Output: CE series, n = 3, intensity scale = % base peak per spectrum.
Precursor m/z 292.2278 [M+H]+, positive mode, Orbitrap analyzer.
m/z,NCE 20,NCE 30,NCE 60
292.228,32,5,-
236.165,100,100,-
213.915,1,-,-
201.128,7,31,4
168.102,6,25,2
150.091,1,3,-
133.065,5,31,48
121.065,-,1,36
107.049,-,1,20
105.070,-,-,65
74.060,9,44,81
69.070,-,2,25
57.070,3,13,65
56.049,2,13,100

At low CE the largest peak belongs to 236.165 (C14H22NO2+); by high CE, 56.049 (C3H6N+) is largest.
Fragments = 236.165 C14H22NO2+; 201.128 C14H17O+; 168.102 C9H14NO2+; 133.065 C9H9O+; 121.065 C8H9O+; 107.049 C7H7O+; 105.070 C8H9+; 74.060 C3H8NO+
Formula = C18H29NO2
Class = Benzenoids > Phenol ethers
Smiles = CC(C)(C)NCC(O)COc1ccccc1C1CCCC1
Name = penbutolol
